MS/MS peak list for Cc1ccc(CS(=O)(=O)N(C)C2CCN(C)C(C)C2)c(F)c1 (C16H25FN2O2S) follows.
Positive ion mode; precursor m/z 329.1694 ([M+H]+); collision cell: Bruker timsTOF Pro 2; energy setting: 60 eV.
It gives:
77.0391/26 = C6H5+
96.0813/3 = C6H10N+
97.0454/6 = C6H6F+
103.0546/35 = C8H7+
112.1123/5 = C7H14N+
123.0607/100 = C8H8F+
